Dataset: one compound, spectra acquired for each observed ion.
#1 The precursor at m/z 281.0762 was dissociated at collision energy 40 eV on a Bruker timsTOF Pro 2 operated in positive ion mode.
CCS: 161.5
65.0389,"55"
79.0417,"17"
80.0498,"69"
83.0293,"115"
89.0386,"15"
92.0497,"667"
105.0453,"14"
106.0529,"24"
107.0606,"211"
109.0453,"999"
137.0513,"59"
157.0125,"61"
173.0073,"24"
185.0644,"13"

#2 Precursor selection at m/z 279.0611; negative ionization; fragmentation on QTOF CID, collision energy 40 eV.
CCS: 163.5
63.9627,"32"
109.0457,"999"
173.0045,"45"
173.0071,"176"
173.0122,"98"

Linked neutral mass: 280.0689 from 281.0762 as [M+H]+, 280.0684 from 279.0611 as [M-H]-
1. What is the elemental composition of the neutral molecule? C13H13FN2O2S
2. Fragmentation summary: from the [M-H]- precursor, 109.0457 C7H6F-; 63.9627 O2S-
3. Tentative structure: Cc1cc(S(=O)(=O)NCc2ccccn2)ccc1F
